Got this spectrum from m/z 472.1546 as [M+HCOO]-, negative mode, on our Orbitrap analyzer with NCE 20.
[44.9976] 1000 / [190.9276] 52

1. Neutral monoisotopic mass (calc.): 427.1566
2. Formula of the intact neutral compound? C22H25N3O4S
3. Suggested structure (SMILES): N1(c2cccc(C(=O)N3CCN(c4ccc(C(C)=O)cc4)CC3)c2)CCCS1(=O)=O
